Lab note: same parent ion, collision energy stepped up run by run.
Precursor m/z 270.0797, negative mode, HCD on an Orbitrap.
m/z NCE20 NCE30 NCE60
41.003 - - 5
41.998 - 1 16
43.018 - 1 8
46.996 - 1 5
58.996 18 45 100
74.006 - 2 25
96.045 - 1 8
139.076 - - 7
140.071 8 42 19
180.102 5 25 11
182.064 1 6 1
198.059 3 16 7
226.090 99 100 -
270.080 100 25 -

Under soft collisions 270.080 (C12H16NO4S-) leads; under hard collisions 58.996 (C2H3S-) leads.
- Precursor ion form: [M-H]-
- Main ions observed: 226.090 C11H16NO2S-, 198.059 C9H12NO2S-, 180.102 C10H14NO2-, 140.071 C7H10NO2-, 74.006 C2H4NS-, 58.996 C2H3S-, 41.998 CNO-
- Molecular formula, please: C12H17NO4S
- Structure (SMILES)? O=C(O)C1CC(NC(=O)C2CC3CCC2O3)CS1
